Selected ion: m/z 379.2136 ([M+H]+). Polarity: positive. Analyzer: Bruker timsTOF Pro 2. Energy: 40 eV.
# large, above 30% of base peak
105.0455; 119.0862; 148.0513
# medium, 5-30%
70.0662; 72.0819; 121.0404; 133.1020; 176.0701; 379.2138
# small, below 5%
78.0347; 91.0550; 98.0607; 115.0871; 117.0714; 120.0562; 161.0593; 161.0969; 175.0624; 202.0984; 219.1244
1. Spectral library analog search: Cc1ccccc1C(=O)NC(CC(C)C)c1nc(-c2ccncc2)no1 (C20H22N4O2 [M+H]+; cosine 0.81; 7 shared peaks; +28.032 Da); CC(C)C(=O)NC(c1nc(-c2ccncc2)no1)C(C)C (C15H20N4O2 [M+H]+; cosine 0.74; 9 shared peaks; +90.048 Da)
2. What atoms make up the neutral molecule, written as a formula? C22H26N4O2
3. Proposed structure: Cc1ccc(CCC(=O)NC(c2nc(-c3ccncc3)no2)C(C)C)c(C)c1
4. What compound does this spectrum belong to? 3-(2,4-dimethylphenyl)-N-{2-methyl-1-[3-(pyridin-4-yl)-1,2,4-oxadiazol-5-yl]propyl}propanamide
